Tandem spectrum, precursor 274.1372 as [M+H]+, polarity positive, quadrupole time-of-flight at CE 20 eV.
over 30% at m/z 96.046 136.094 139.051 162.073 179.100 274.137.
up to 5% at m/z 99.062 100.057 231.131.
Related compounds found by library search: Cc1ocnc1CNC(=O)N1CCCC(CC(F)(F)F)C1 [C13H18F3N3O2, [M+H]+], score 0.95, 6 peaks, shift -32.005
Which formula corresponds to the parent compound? C12H17F2N3O2
Precursor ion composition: C12H18F2N3O2+
Which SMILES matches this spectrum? Cc1ocnc1CNC(=O)N1CCC(C(F)F)CC1
